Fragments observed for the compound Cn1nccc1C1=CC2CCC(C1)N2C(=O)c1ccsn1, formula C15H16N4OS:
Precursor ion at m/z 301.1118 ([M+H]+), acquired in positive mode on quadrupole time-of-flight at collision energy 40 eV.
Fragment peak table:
# over 30%
91.055 [C7H7+]	95.061	111.986 [C4H2NOS+]	173.108 [C11H13N2+]	301.112 [C15H17N4OS+]
# 5 to 30%
83.991 [C3H2NS+]	107.061 [C6H7N2+]	117.058 [C8H7N+]	131.074 [C9H9N+]	145.077 [C9H9N2+]	147.093 [C9H11N2+]	157.077 [C10H9N2+]	158.085 [C10H10N2+]	160.087 [C9H10N3+]	161.096
